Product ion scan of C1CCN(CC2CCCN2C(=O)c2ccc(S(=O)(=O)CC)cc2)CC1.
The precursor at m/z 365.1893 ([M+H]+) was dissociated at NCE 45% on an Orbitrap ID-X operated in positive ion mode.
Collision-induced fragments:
121.0284:6 187.0995:8[C12H13NO+] 190.0302:3 197.0268:24[C9H9O3S+] 252.0691:16[C12H14NO3S+] 280.1006:100[C14H18NO3S+]
